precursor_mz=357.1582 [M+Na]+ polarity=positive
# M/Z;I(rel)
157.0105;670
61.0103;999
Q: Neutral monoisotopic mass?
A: 334.1693
Q: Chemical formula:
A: C18H23FN2O3
Q: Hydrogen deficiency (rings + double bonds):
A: 8
Q: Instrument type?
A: Orbitrap ID-X
Q: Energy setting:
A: NCE 60%
